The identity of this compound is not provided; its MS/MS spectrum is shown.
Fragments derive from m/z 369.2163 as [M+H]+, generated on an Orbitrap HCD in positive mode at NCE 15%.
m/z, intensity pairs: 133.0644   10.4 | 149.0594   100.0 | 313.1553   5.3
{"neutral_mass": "368.2100", "neutral_losses": "C4H8 (butene) to 313.1553", "formula": "C22H28N2O3", "smiles": "COc1cccc(C(=O)NN(C(=O)c2cc(C)cc(C)c2)C(C)(C)C)c1C", "name": "Methoxyfenozide"}
